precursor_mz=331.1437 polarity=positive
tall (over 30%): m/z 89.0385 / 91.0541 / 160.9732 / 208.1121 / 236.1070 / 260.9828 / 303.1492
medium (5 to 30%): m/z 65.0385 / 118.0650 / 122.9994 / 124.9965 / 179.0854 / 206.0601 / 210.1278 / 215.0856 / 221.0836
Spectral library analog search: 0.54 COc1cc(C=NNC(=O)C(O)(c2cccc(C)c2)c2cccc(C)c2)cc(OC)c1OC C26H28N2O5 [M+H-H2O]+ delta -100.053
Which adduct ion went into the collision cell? [M+H-H2O]+
Which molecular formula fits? C21H20N2O3
Annotate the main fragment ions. 303.1492 C20H19N2O+, 236.1070 C16H14NO+, 208.1121 C15H14N+, 91.0541 C7H7+, 89.0385 C7H5+
Propose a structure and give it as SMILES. Cc1ccc(C(O)(C(=O)NN=Cc2ccco2)c2ccc(C)cc2)cc1
MS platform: Orbitrap ID-X, MSn scans merged into one pseudo-MS2
Energy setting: merged NCE 20/30/40/60
